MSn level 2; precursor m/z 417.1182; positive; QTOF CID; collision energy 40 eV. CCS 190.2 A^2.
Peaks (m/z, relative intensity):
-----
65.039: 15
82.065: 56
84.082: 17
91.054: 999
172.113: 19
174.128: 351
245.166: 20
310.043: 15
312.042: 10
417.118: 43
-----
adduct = [M+H]+
neutral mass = 416.1099
diagnostic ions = 91.054 = benzyl/tropylium
formula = C21H25BrN2O2
rdbe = 10
smiles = O=C(CCOc1ccc(Br)cc1)NC1CCN(Cc2ccccc2)CC1
